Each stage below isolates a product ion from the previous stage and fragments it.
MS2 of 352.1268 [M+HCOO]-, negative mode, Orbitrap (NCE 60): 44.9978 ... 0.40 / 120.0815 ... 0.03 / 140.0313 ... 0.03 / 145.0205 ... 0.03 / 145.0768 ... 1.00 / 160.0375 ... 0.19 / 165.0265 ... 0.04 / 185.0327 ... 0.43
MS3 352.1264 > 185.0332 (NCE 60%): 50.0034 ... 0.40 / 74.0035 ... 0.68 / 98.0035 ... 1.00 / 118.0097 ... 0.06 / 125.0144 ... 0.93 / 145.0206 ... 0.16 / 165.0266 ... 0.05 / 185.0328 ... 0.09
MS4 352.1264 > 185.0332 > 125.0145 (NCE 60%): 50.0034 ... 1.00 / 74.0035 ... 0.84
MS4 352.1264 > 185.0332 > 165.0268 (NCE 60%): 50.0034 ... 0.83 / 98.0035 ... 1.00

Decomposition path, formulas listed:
C17H17F3N3O2- -(C9H13NO2)-> C8H4F3N2- -(F3H3)-> C8HN2-
C17H17F3N3O2- -(C9H13NO2)-> C8H4F3N2- -(FH)-> C8H3F2N2-
1. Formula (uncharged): C16H16F3N3
2. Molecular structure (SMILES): Cc1cc(C)cc(NC(N)=Nc2ccccc2C(F)(F)F)c1
3. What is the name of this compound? 1A-116
